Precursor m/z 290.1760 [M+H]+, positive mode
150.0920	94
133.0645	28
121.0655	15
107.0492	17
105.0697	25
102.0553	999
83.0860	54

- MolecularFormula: C17H23NO3
- Candidate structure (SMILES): O=C(COC1CCCCC1)N1CCOc2ccccc2C1
- Instrument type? Bruker timsTOF Pro 2
- CE: 40 eV
- CCS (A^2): 170.8
